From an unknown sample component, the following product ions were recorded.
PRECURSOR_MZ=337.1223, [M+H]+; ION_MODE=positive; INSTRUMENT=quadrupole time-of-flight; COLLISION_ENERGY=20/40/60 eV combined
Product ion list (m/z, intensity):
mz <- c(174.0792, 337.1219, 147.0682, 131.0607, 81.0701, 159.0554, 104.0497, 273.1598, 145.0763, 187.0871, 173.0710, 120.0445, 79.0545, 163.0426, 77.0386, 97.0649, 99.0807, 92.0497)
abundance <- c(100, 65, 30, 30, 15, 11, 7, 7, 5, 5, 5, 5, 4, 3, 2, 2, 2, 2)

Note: [M+H]+ assumed; M = 337.1223 - 1.0073 = 336.1150 Da.
78 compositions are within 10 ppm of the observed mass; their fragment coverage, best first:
C16H20N2O4S +1.9 ppm, 100%
C14H14F2N6O2 +1.2 ppm, 97%
C17H16N6S -2.1 ppm, 97%
C19H17ClN4 +2.5 ppm, 97%
Given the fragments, C16H20N2O4S is the most plausible formula (+1.9 ppm; RDBE 8).
Consistent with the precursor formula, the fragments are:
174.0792 C10H10N2O+, loss of C6H11O3S
159.0554 C9H7N2O+, loss of C7H14O3S
145.0763 C9H9N2+, loss of C7H12O4S
131.0607 C8H7N2+, loss of C8H14O4S
81.0701 C6H9+, loss of C10H12N2O4S
Likely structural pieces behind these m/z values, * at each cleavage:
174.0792 *Nc1cccc(-c2ncc(C)o2)c1
159.0554 *Nc1cccc(-c2ncc(*)o2)c1
Everything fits Cc1cnc(-c2cccc(NS(=O)(=O)CC3CCCCO3)c2)o1, a C16H20N2O4S molecule.
